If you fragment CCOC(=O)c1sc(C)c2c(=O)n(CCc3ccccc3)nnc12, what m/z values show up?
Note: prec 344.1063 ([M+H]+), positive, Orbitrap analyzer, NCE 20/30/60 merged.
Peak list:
344.1061 26 C17H18N3O3S+
316.0748 99 C15H14N3O3S+
298.0652 3 C15H12N3O2S+
242.0634 2
138.0005 2
105.0695 100 C8H9+
103.0539 6 C8H7+
95.0489 3
94.9946 3
91.0538 5 C7H7+
79.0539 9 C6H7+
